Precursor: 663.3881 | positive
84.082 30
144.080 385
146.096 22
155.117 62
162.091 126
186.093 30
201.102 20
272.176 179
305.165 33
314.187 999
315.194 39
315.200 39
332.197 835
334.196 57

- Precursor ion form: [2M+H]+
- Mass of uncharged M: 331.1896
- Elemental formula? C18H25N3O3
- 2D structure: CC(=O)NC1CCCN(C(=O)CN2CCc3ccc(CO)cc32)C1
- Instrument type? Bruker timsTOF Pro 2
- CE: stepped 20/40/60 eV
- Collision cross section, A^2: 242.4
